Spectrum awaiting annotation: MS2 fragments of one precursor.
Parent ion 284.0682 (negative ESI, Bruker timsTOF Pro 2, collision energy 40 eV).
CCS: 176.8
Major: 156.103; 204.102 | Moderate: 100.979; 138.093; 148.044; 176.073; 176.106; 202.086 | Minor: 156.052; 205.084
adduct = [M-H]-
formula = C13H16ClNO4
smiles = O=C(O)CCC1CCCCN1C(=O)c1ccc(Cl)o1
